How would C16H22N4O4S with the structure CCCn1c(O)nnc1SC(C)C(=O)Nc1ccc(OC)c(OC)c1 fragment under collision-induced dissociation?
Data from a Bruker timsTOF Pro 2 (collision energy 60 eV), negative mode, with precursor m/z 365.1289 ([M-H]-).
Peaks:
high (>30%): 157.0304 [C10H5O2-]. mid (5-30%): 94.0291 / 158.0394 [C5H8N3OS-]. low (<5%): 156.9884.
CCS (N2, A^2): 204.2
